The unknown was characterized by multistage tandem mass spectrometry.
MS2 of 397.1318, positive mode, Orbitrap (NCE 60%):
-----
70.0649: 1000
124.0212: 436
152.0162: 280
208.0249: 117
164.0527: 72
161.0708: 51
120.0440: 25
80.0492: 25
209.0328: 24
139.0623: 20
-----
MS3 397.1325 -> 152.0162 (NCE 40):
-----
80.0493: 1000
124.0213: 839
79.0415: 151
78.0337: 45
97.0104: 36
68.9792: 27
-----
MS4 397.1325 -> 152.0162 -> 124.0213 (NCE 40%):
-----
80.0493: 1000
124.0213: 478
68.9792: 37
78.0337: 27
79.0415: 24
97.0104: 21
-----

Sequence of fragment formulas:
C20H21N4O3S+ -(C13H15N3O2)-> C7H6NOS+ -(CO)-> C6H6NS+
Determine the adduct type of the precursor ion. [M+H]+. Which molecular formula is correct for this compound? C20H20N4O3S. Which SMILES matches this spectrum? COc1ccccc1-c1noc(C2CCCN2C(=O)CSc2ccncc2)n1. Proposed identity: 1-{2-[3-(2-METHOXYPHENYL)-1,2,4-OXADIAZOL-5-YL]PYRROLIDIN-1-YL}-2-(PYRIDIN-4-YLSULFANYL)ETHAN-1-ONE.
